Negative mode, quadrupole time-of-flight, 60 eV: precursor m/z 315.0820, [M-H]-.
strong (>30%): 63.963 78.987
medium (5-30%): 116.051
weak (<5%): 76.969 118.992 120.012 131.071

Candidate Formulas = C13H17FN2O4S (-0.1 ppm), C11H17ClN6OS (+6.2 ppm), C11H14F2N6OS (-7.9 ppm), C13H17F5OS (-8.7 ppm); 65 CHNOPSFCl formulas within 10 ppm
Formula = C13H17FN2O4S
Fragments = 116.051 C8H6N-, 78.987 CH3O2S-, 63.963 O2S-
Smiles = N1(S(C)(=O)=O)CCN(Cc2ccc(C(=O)O)cc2F)CC1
